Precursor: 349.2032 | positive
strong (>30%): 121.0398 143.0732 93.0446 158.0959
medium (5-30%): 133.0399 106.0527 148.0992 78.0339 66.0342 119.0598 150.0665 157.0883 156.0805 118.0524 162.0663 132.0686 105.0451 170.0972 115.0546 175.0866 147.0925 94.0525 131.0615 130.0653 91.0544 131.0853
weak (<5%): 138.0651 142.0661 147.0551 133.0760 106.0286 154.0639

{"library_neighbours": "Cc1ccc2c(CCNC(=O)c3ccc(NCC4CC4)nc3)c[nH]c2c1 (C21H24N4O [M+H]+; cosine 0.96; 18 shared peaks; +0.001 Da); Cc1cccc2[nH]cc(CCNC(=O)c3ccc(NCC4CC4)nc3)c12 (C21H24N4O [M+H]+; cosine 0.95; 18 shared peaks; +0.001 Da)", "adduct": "[M+H]+", "candidate_formulas": "C18H25FN4O2 (-0.7 ppm), C19H29N2O2P (-2.1 ppm), C21H24N4O (+2.6 ppm); 32 CHNOPSFCl formulas within 10 ppm", "formula": "C21H24N4O", "precursor_ion": "C21H25N4O+", "smiles": "Cc1ccc2[nH]cc(CCNC(=O)c3ccc(NCC4CC4)nc3)c2c1", "instrument": "Bruker timsTOF Pro 2", "collision_energy": "60 eV", "ccs": "186.8"}
